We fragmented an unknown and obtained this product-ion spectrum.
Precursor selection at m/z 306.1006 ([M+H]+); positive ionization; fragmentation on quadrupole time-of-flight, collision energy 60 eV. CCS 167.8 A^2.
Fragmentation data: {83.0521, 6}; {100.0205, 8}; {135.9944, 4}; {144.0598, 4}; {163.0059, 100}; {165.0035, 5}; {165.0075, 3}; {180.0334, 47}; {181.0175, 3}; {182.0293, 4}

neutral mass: 305.0931
precursor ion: C15H17ClN3O2+
fragments: 180.0334 C8H7ClN3+; 163.0059 C8H4ClN2+
formula: C15H16ClN3O2
rdbe: 9
groups: amide; pyridine; aryl chloride
smiles: O=C(CCC1CCOC1)Nc1ccc2cc(Cl)cnc2n1
